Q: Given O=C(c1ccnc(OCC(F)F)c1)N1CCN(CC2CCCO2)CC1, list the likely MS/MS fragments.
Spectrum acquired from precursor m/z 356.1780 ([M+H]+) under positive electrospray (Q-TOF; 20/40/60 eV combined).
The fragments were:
+ [<5%]: 284.121 272.120 | ++ [5-30%]: 313.136 255.094 229.079 186.037 158.042 131.031 85.065 83.029 | +++ [>30%]: 356.179
